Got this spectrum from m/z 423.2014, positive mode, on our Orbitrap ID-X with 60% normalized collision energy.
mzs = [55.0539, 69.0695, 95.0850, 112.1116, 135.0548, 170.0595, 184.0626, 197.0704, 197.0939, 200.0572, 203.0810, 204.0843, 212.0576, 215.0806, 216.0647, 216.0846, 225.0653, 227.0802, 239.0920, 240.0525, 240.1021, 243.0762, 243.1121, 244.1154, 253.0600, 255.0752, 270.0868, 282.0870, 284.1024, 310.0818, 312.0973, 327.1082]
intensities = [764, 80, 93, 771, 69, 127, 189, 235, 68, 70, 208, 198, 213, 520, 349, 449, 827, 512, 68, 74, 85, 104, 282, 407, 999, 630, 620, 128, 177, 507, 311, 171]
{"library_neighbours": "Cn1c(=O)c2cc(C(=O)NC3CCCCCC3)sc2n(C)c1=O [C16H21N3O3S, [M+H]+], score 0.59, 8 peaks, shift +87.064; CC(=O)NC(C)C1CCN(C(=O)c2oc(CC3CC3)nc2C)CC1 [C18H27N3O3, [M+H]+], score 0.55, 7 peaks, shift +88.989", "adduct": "[M+H]+", "candidate_formulas": "C22H29F2N2O2P (+1.5 ppm), C23H26N4O4 (-3.0 ppm), C26H28ClFN2 (+3.8 ppm); 67 CHNOPSFCl formulas within 5 ppm", "formula": "C23H26N4O4", "fragments": "327.1082 C16H15N4O4+, 312.0973 C16H14N3O4+, 310.0818 C16H12N3O4+, 284.1024 C15H14N3O3+, 270.0868 C14H12N3O3+, 253.0600 C14H9N2O3+, 112.1116 C7H14N+, 55.0539 C4H7+", "rdbe": "13", "groups": "amide, methoxy, benzene ring, pyridine, pyrimidine", "smiles": "COc1ccc(-n2c(=O)n(C)c(=O)c3cc(C(=O)NC4CCCCCC4)cnc32)cc1", "name": "N-CYCLOHEPTYL-1-(4-METHOXYPHENYL)-3-METHYL-2,4-DIOXO-1H,2H,3H,4H-PYRIDO[2,3-D]PYRIMIDINE-6-CARBOXAMIDE"}
